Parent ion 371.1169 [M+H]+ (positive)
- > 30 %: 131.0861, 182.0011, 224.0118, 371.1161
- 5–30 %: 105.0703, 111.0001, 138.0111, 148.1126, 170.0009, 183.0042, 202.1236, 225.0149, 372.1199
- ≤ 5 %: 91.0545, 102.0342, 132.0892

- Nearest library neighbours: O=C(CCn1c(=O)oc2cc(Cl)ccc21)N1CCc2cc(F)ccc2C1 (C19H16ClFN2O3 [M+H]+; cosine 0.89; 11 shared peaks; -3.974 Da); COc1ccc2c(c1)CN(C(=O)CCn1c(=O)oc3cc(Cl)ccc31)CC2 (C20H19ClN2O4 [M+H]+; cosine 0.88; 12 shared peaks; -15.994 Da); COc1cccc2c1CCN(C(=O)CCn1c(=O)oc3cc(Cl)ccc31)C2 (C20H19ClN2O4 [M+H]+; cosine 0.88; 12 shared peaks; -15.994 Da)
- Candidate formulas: C14H24Cl2F4O2 (+1.8 ppm), C11H23F4N2O3PS (-1.9 ppm), C20H19ClN2O3 (+3.3 ppm), C14H24ClFN2O4S (-8.9 ppm); 126 CHNOPSFCl formulas within 10 ppm
- Best-fit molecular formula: C20H19ClN2O3
- Report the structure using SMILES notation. C(Cn1c(=O)oc2cc(Cl)ccc21)C(=O)N1CCCc2ccccc2C1
- Instrument: Bruker timsTOF Pro 2
- CE: 20/40/60 eV combined
- CCS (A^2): 187.1
